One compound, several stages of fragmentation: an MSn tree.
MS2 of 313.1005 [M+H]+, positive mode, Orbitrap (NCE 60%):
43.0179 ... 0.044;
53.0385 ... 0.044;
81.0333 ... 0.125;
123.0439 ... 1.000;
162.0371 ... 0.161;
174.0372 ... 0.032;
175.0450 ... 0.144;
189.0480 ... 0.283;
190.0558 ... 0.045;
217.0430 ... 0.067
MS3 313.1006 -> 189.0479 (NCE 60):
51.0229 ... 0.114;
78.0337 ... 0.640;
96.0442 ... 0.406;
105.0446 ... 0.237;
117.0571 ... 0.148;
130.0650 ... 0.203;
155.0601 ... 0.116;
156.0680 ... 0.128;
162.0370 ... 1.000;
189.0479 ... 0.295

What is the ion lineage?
C17H17N2O2S+ -(C7H8O2)-> C10H9N2S+
Q: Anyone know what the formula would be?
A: C17H16N2O2S
Q: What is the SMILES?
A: Cc1cc(C(=O)NCc2ccnc(-c3ccsc3)c2)c(C)o1
